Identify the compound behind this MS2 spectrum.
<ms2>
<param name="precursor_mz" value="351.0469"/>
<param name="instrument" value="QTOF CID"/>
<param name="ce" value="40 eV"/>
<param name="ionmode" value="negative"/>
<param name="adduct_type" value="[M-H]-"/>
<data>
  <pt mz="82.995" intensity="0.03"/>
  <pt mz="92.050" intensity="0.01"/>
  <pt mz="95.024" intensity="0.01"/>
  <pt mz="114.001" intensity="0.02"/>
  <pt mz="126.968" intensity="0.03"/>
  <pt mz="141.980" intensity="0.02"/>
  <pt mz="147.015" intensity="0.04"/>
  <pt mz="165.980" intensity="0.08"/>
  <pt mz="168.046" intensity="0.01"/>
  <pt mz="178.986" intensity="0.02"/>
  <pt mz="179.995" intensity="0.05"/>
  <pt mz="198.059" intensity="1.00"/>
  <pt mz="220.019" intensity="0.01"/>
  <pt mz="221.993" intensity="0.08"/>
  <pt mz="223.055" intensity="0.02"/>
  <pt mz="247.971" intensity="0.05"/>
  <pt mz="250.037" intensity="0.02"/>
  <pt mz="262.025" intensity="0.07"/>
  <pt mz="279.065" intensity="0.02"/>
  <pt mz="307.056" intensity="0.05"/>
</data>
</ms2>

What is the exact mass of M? 352.0551
Note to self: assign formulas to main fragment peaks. 307.056 C14H15N2O2S2-, 247.971 C10H4N2O2S2-, 221.993 C9H6N2OS2-, 165.980 C7H4NS2-, 82.995 C4H3S-
Anyone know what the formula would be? C15H16N2O4S2
IHD? 9
What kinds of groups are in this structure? carboxylic acid, amide, thiophene, thiazole
Proper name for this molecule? 2-[N-(oxan-4-yl)-1-[2-(thiophen-2-yl)-1,3-thiazol-4-yl]formamido]acetic acid
Q: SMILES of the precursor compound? O=C(O)CN(C(=O)c1csc(-c2cccs2)n1)C1CCOCC1
